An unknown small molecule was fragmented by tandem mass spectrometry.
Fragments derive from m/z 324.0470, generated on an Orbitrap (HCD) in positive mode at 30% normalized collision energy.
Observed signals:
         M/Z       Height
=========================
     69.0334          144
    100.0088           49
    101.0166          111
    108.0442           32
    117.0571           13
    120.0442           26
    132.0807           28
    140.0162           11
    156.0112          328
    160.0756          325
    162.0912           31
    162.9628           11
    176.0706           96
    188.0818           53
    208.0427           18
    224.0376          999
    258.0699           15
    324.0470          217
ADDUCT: [M+H]+
NEUTRAL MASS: 323.0398
PRECURSOR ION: C13H14N3O3S2+
FRAGMENTS: 224.0376 C10H10NO3S+; 160.0756 C10H10NO+; 156.0112 C6H6NO2S+
FORMULA: C13H13N3O3S2
SMILES: O=C(Nc1ccc(S(=O)(=O)Nc2nccs2)cc1)C1CC1
